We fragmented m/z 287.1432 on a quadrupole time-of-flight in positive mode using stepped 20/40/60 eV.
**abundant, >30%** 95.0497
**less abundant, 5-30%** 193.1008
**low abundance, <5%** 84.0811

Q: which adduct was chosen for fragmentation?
[M+H]+
Calculate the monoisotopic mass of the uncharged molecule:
286.1351
Suggest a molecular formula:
C13H22N2O3S
Give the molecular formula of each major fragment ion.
193.1008 C7H17N2O2S+; 95.0497 C6H7O+
What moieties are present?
tertiary amine; sulfonamide; piperidine; furan
Connectivity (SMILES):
CCS(=O)(=O)NC1CCN(Cc2ccc(C)o2)CC1
